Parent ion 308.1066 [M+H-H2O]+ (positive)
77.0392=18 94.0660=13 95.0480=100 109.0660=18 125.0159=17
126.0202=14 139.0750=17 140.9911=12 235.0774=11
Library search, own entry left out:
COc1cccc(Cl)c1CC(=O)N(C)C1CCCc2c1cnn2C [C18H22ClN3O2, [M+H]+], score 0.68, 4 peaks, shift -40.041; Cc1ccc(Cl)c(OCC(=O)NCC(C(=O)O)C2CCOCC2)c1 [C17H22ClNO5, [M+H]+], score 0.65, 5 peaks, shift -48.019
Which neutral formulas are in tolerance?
C9H14F3N7O3 (-3.5 ppm), C16H21Cl2N3 (-4.2 ppm), C16H20ClNO4 (+5.5 ppm), C20H14F3N (+6.3 ppm), C10H12F5N7 (+7.5 ppm); 56 CHNOPSFCl formulas within 10 ppm
Molecular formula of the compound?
C16H20ClNO4
How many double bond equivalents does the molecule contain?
7
SMILES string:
O=C(Cc1ccccc1Cl)NCC(C(=O)O)C1CCOCC1
MS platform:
Bruker timsTOF Pro 2
Energy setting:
40 eV
